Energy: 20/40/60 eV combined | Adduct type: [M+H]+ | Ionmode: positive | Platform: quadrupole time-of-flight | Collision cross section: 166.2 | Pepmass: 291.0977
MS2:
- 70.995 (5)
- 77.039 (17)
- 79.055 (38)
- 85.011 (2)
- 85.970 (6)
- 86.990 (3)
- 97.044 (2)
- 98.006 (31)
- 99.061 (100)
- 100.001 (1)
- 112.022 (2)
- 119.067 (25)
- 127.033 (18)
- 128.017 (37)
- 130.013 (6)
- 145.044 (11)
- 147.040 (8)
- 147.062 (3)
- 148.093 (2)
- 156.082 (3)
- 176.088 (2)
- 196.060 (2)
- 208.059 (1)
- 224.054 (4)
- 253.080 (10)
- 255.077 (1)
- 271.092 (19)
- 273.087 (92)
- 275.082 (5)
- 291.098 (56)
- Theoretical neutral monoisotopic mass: 290.0901
- Best-matching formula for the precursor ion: C12H17F2N2O2S+
- Which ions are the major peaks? 273.087 C12H15F2N2OS+, 271.092 C12H16FN2O2S+, 128.017 C5H6NOS+, 127.033 C5H7N2S+, 119.067 C6H9F2+, 99.061 C6H8F+, 98.006 C4H4NS+, 79.055 C6H7+
- The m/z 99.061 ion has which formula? C6H8F+
- What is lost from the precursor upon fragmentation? H2O (water) to 273.087; FH (hydrogen fluoride) to 271.092
- Anyone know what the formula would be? C12H16F2N2O2S
- Rings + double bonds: 5
- What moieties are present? amide; alcohol; thiazole
- Can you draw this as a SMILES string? C1CC(C(=O)NCc2nc(CO)cs2)CCC1(F)F
